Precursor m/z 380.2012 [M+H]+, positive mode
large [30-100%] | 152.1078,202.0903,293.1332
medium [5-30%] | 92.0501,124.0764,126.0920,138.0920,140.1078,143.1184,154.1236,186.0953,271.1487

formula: C19H29N3O3S
groups: amide; tertiary amine; benzene ring; morpholine
smiles: CCN(C)C(=O)CN1CCOC2(CCS(=O)(=Nc3ccccc3)CC2)C1
instrument: Bruker timsTOF Pro 2
collision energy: 40 eV
ccs: 191.6
